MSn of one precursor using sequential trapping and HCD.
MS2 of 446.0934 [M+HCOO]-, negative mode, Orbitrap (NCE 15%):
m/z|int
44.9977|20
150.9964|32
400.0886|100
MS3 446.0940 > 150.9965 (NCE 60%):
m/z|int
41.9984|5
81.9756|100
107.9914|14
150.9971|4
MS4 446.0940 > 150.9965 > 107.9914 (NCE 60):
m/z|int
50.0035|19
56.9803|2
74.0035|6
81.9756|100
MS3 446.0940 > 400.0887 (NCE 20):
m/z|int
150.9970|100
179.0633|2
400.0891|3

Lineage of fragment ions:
C21H21ClN3O4S- -(C15H18ClNO3)-> C6H3N2OS- -(CHNO)-> C5H2NS-
C21H21ClN3O4S- -(CH2O2)-> C20H19ClN3O2S-
formula	C20H20ClN3O2S
smiles	O=C(NCCn1cnc2ccsc2c1=O)C1(c2ccc(Cl)cc2)CCCC1
